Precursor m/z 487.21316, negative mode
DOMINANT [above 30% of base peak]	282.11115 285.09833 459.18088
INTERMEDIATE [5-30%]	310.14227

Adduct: [M-H]-
Exact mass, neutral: 488.2206
Candidate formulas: C23H32N6O4S (-0.3 ppm), C21H26F2N10O2 (-0.8 ppm), C19H31F2N8O3P (-4.2 ppm), C23H29FN6O5 (+4.3 ppm); 123 CHNOPSFCl formulas within 5 ppm
Top-ranked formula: C23H32N6O4S
Ion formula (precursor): C23H31N6O4S-
Which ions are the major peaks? 459.18088 C21H27N6O4S-
RDBE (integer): 11
Class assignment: Benzene and substituted derivatives / Benzenesulfonamides
Annotation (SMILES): CCCc1nc(C)c2c(=O)nc(-c3cc(S(=O)(=O)N4CCN(CC)CC4)ccc3OCC)[nH]n12
Instrument: Orbitrap ID-X
CE: 45% (normalized)
